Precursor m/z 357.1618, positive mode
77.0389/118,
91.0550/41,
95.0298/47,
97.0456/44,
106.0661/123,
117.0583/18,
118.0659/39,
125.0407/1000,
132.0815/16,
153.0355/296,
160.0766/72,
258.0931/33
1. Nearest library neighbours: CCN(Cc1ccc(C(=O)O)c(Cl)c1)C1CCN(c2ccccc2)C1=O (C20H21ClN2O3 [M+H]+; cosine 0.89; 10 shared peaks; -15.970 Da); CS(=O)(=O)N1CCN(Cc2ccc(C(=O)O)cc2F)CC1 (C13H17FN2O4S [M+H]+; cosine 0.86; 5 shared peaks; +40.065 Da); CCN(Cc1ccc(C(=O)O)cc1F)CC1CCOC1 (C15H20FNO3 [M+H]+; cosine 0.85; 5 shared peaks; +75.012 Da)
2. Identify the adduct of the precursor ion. [M+H]+
3. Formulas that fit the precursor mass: C20H21FN2O3 (+2.5 ppm), C16H20N8S (+3.8 ppm), C15H21F5N2O2 (+6.2 ppm), C14H26ClFN2O5 (+8.7 ppm), C10H25ClN8O2S (+10.0 ppm); 69 CHNOPSFCl formulas within 10 ppm
4. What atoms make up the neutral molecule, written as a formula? C20H21FN2O3
5. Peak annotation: 153.0355 C8H6FO2+; 125.0407 C7H6FO+; 97.0456 C6H6F+; 95.0298 C6H4F+; 77.0389 C6H5+
6. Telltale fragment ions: 77.0389 = phenyl
7. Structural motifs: carboxylic acid; lactam; tertiary amine; benzene ring; aryl fluoride
8. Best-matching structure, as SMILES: C(c1ccc(C(=O)O)cc1F)N(CC)C1CCN(c2ccccc2)C1=O
9. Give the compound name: 4-{[ethyl(2-oxo-1-phenylpyrrolidin-3-yl)amino]methyl}-3-fluorobenzoic acid
10. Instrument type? Bruker timsTOF Pro 2
11. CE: 60 eV
12. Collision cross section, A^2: 187.0
